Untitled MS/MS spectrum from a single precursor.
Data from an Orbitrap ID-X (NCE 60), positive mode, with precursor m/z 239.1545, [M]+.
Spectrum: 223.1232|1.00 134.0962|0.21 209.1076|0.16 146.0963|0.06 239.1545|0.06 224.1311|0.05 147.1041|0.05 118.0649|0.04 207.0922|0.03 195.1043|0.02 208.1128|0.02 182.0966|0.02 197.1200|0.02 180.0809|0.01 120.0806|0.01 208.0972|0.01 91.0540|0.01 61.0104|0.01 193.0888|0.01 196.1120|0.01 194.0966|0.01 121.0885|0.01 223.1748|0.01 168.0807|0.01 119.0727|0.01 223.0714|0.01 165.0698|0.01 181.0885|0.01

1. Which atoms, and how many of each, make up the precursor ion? C16H19N2+
2. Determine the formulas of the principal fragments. 223.1232 C15H15N2+, 209.1076 C14H13N2+, 134.0962 C9H12N+
3. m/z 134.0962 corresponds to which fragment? C9H12N+
4. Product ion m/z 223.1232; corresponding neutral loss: CH4
5. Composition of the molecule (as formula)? C16H19N2+
6. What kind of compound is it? Styrenes
7. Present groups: aniline nitrogen, benzene ring, pyridine
8. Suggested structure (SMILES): N(C)(C)c1ccc(C=Cc2cccc[n+]2C)cc1
